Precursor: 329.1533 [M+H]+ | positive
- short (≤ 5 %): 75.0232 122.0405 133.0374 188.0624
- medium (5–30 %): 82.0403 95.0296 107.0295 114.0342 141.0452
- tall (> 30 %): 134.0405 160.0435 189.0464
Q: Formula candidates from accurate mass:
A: C23H20O2 (-0.9 ppm), C16H17FN6O (+3.8 ppm), C13H27ClFN2O2P (-6.8 ppm); 50 CHNOPSFCl formulas within 10 ppm
Q: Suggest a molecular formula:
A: C16H17FN6O
Q: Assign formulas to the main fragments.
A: 189.0464 C10H6FN2O+; 160.0435 C9H5FN2+; 141.0452 C9H5N2+
Q: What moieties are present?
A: amide, benzene ring, pyrazole, aryl fluoride
Q: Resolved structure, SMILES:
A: CC(C)n1cnnc1CNC(=O)c1ccn(-c2cccc(F)c2)n1
Q: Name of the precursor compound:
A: 1-(3-fluorophenyl)-N-{[4-(propan-2-yl)-4H-1,2,4-triazol-3-yl]methyl}-1H-pyrazole-3-carboxamide
Q: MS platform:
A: Bruker timsTOF Pro 2
Q: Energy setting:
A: 60 eV
Q: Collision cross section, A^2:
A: 183.6
